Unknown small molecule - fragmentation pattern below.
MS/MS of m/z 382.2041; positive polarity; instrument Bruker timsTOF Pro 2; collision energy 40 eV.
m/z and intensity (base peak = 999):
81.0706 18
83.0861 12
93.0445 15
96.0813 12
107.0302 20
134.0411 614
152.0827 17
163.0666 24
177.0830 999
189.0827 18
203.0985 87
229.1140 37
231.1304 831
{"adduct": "[M+H]+", "neutral_mass": "381.1965", "precursor_ion": "C21H25FN5O+", "fragments": "231.1304 C14H16FN2+, 229.1140 C14H14FN2+, 203.0985 C12H12FN2+, 177.0830 C10H10FN2+, 134.0411 C8H5FN+", "formula": "C21H24FN5O", "rdbe": "12", "groups": "amide; tertiary amine; nitrile; benzene ring; pyrimidine; aryl fluoride", "smiles": "CC(=O)N(Cc1cncnc1)C1CCCN(Cc2cc(C#N)ccc2F)CC1"}
